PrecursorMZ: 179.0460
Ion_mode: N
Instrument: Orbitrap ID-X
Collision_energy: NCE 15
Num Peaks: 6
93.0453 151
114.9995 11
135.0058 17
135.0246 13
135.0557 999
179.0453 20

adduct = [M-H]-
candidate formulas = C6H10F2N2S (0.0 ppm), C8H8N2O3 (-1.2 ppm)
formula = C8H8N2O3
fragments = 135.0557 C7H7N2O-, 93.0453 C5H5N2-
groups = carboxylic acid, amide, pyridine
smiles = CC(=O)Nc1cccc(C(=O)O)n1
name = 6-Acetamidopicolinic acid
